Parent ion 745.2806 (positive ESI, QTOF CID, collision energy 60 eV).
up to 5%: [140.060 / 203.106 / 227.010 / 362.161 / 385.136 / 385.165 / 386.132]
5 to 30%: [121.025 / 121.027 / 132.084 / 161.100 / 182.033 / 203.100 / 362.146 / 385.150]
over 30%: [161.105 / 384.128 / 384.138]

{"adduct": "[2M+Na]+", "formula": "C18H23N3O3S", "smiles": "O=S(=O)(Nc1nnc(CC2CCCCC2)o1)c1ccc2c(c1)CCC2"}
